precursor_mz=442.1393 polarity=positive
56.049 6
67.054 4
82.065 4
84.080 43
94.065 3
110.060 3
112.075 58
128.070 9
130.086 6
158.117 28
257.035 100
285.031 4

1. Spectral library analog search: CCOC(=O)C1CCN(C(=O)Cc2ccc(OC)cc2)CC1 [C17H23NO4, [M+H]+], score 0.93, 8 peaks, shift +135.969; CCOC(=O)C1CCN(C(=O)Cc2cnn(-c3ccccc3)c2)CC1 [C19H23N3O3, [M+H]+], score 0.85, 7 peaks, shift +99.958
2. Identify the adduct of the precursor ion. [M+H]+
3. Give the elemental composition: C20H22F3N3O3S
4. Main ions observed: 257.035 C11H8F3N2S+; 158.117 C8H16NO2+; 128.070 C6H10NO2+; 112.075 C6H10NO+; 84.080 C5H10N+
5. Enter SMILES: CCOC(=O)C1CCN(C(=O)Cc2csc(Nc3cccc(C(F)(F)F)c3)n2)CC1
6. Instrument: Orbitrap ID-X
7. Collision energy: NCE 60
